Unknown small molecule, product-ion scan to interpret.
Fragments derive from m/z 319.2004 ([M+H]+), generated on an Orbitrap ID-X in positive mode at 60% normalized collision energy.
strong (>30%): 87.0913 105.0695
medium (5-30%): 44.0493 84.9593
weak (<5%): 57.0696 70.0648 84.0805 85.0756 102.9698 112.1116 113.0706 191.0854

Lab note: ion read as [M+H]+, so M = 319.2004 - 1.0073 = 318.1931 Da.
Accurate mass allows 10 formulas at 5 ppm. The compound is C18H26N2O3 (-3.8 ppm, 7 rings plus double bonds).
Diagnostic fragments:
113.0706 C5H9N2O+, loss of C13H18O2
105.0695 C8H9+, loss of C10H18N2O3
87.0913 C4H11N2+, loss of C14H16O3
44.0493 C2H6N+, loss of C16H21NO3
Suggested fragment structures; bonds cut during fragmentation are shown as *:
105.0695 *Cc1ccccc1C
87.0913 *N1CCN(*)CC1
Hit: tert-butyl 4-(2-o-tolylacetyl)piperazine-1-carboxylate, C18H26N2O3, Cc1ccccc1CC(=O)N1CCN(C(=O)OC(C)(C)C)CC1
